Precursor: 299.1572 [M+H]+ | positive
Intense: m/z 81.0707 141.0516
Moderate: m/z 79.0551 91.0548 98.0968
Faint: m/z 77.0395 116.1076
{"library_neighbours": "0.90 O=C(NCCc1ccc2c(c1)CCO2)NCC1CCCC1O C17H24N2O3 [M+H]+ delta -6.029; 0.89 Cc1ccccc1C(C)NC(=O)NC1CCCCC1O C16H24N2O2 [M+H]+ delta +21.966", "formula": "C15H20F2N2O2", "precursor_ion": "C15H21F2N2O2+", "name": "1-{[4-(difluoromethyl)phenyl]methyl}-3-[(3-hydroxycyclopentyl)methyl]urea", "smiles": "O=C(NCc1ccc(C(F)F)cc1)NCC1CCC(O)C1", "instrument": "Bruker timsTOF Pro 2", "collision_energy": "40 eV", "ccs": "169.2"}
